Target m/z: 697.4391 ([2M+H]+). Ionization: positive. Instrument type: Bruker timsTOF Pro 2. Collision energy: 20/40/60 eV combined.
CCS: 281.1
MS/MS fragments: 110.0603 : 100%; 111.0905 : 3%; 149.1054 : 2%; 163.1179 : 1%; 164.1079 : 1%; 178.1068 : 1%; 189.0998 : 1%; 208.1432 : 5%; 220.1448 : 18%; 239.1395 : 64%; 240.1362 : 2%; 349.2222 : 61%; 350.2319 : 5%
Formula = C18H28N4O3
Smiles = Cc1nn(C)c(C)c1C1C(CNC(=O)COCC2CC2)CC(=O)N1C
